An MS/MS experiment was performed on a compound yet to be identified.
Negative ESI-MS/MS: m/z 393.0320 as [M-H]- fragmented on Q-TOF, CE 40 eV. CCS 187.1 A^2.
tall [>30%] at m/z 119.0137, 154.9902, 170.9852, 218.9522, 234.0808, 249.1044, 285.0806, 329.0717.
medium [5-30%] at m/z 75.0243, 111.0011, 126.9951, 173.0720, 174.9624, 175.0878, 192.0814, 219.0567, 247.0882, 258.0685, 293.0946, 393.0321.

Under [M-H]-, neutral M equals 393.0320 + 1.0073 = 394.0393 Da.
Formula: C17H15ClN2O5S, +0.7 ppm, RDBE 11 (one of 237 candidates at 10 ppm).
How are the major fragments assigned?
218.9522 C7H4ClO4S-, loss of C10H10N2O
175.0878 C10H11N2O-, loss of C7H3ClO4S
174.9624 C6H4ClO2S-, loss of C11H10N2O3
173.0720 C10H9N2O-, loss of C7H5ClO4S
154.9902 C7H4ClO2-, loss of C10H10N2O3S
126.9951 C6H4ClO-, loss of C11H10N2O4S
119.0137 C7H3O2-, loss of C10H11ClN2O3S
111.0011 C6H4Cl-, loss of C11H10N2O5S
75.0243 C6H3-, loss of C11H11ClN2O5S
Each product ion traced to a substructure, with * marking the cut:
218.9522 *S(=O)(=O)c1ccc(C(=O)O)cc1Cl
175.0878 *Nc1cccc2c1CCN(C)C2=O
174.9624 *c1ccc(S(*)(=O)=O)c(Cl)c1
173.0720 *Nc1cccc2c1CCN(C)C2=O
Result: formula C17H15ClN2O5S, SMILES CN1CCc2c(NS(=O)(=O)c3ccc(C(=O)O)cc3Cl)cccc2C1=O
